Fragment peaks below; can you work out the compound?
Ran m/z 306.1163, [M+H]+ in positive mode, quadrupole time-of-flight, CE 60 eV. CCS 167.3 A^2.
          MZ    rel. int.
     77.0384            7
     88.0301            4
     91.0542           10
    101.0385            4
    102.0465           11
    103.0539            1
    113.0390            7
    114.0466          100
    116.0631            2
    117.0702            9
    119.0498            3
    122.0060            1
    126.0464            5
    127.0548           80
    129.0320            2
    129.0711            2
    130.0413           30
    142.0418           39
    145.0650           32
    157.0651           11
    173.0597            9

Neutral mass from [M+H]+: 306.1163 - 1.0073 = 305.1090 Da.
At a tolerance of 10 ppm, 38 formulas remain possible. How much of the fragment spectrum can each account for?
C16H19NO3S +1.5 ppm, 97%
C9H16FN7O2S +6.6 ppm, 98%
C16H16FNO4 +8.8 ppm, 98%
Equal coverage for C16H19NO3S and C16H16FNO4 in the MS/MS; the formula we report is C16H19NO3S (+1.5 ppm, RDBE 8).
Working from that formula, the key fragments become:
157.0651 C11H9O+, loss of C5H11NO2S
145.0650 C10H9O+, loss of C6H11NO2S
142.0418 C10H6O+, loss of C6H14NO2S
127.0548 C10H7+, loss of C6H13NO3S
117.0702 C9H9+, loss of C7H11NO3S
114.0466 C9H6+, loss of C7H14NO3S
77.0384 C6H5+, loss of C10H15NO3S; phenyl
Annotated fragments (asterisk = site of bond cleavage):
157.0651 *c1ccc(OC)c2ccccc12
145.0650 *Oc1ccc(*)c2ccccc12
142.0418 *Oc1ccc(*)c2ccccc12
127.0548 *c1ccc(*)c2ccccc12
The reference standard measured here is N-cyclopentyl-4-methoxynaphthalene-1-sulfonamide, C16H19NO3S, C1CCCC1NS(=O)(=O)c1ccc(OC)c2ccccc12.
